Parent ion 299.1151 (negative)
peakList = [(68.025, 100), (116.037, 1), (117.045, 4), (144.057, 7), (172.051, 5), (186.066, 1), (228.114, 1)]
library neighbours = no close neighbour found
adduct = [M-H]-
candidate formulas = C15H16N4O3 (+0.5 ppm), C7H18ClFN8O2 (-0.5 ppm), C14H20O7 (+4.9 ppm), C9H21ClN4O5 (+7.8 ppm); 36 CHNOPSFCl formulas within 10 ppm
formula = C15H16N4O3
precursor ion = C15H15N4O3-
groups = carboxylic acid; amide; benzene ring; piperidine
smiles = O=C(O)C1CCCN(C(=O)c2cccc(-n3cncn3)c2)C1
instrument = Bruker timsTOF Pro 2
collision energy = 60 eV
ccs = 168.4
